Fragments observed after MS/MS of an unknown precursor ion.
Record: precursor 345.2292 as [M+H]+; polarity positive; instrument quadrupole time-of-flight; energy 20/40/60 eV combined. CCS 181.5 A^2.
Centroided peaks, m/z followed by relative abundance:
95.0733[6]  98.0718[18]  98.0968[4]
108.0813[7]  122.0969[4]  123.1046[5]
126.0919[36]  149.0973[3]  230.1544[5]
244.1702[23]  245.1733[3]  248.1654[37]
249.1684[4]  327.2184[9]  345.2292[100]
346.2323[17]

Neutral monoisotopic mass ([M+H]+): 345.2292 - 1.0073 = 344.2219 Da
Entry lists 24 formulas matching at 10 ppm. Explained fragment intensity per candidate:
C16H29FN4O3 -1.3 ppm, 52%
C10H30FN8O2P +1.7 ppm, 51%
C19H28N4O2 +2.0 ppm, 87%
C14H29ClN8 +4.5 ppm, 62%
C12H25FN10O +6.5 ppm, 66%
Fragment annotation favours C19H28N4O2, with a +2.0 ppm error and RDBE of 8.
Which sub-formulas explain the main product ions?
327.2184 C19H27N4O+, loss of water (H2O)
248.1654 C15H22NO2+, loss of C4H7N3
244.1702 C16H22NO+, loss of C3H7N3O
230.1544 C15H20NO+, loss of C4H9N3O
126.0919 C7H12NO+, loss of C12H17N3O
123.1046 C8H13N+, loss of C11H16N3O2
108.0813 C7H10N+, loss of C12H19N3O2
98.0718 C4H8N3+, loss of C15H21NO2
95.0733 C6H9N+, loss of C13H20N3O2
So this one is 1-[2-(2,5-dimethylphenoxy)ethyl]-3-[(4-methyl-4H-1,2,4-triazol-3-yl)methyl]piperidin-3-ol, C19H28N4O2, with SMILES Cc1ccc(C)c(OCCN2CCCC(O)(Cc3nncn3C)C2)c1.
